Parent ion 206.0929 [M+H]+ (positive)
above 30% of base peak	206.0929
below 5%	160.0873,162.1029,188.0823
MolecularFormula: C10H11N3O2
Assigned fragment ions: 188.0823 C10H10N3O+
Tentative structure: n12nc(C(=O)O)cc1nccc2C(C)C
Instrument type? Orbitrap ID-X
Collision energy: 20% (normalized)
